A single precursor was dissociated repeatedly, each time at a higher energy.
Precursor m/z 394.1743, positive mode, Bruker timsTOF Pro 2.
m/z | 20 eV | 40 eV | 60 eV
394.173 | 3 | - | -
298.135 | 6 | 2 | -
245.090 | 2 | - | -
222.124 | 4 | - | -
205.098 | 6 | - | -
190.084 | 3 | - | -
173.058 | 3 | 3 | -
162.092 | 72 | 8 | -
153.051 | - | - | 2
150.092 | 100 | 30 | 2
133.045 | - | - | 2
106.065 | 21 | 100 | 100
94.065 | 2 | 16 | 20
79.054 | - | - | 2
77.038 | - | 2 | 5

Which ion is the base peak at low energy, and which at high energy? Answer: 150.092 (C9H12NO+) and 106.065 (C7H8N+), respectively.
Give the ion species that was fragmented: [M+H]+
Fragmentation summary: 162.092 C10H12NO+, 150.092 C9H12NO+, 106.065 C7H8N+, 94.065 C6H8N+
What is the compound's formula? C20H22F3N3O2
State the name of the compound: N-ethyl-4-[({[(1R)-1-[4-(trifluoromethyl)phenyl]ethyl]carbamoyl}amino)methyl]benzamide
Please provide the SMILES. CCNC(=O)c1ccc(CNC(=O)NC(C)c2ccc(C(F)(F)F)cc2)cc1
